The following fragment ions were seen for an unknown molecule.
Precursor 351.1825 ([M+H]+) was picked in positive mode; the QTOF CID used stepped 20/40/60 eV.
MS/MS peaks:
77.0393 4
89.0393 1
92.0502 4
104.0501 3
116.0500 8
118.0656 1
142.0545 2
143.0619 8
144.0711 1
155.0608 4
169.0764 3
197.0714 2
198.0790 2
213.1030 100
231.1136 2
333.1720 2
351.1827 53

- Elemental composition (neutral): C20H22N4O2
- What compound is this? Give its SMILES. C(C)(C)c1cc(C(=O)Nc2nc(C)ccc2OC)nn1-c1ccccc1
- What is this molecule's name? N-(3-methoxy-6-methylpyridin-2-yl)-1-phenyl-5-(propan-2-yl)-1H-pyrazole-3-carboxamide
